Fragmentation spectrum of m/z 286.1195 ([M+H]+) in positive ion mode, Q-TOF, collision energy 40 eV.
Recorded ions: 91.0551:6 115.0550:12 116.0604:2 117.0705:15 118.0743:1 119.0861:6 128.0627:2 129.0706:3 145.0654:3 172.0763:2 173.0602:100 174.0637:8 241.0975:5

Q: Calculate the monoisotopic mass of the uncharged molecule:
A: 285.1113
Q: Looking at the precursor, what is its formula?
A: C15H16N3O3+
Q: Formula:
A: C15H15N3O3
Q: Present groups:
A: amide; benzene ring; furan
Q: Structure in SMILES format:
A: CCc1nonc1NC(=O)c1oc2ccc(C)cc2c1C
